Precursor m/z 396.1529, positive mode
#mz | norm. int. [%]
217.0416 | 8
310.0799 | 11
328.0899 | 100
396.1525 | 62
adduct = [M+H]+
neutral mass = 395.1445
formula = C22H19F2N3O2
fragments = 328.0899 C17H12F2N3O2+; 310.0799 C17H10F2N3O+; 217.0416 C11H6FN2O2+
smiles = O=C(c1nn(-c2ccc(F)cc2)ccc1=O)N(c1ccc(F)cc1)C1CCCC1
instrument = Bruker timsTOF Pro 2
collision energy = 20 eV
ccs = 186.0
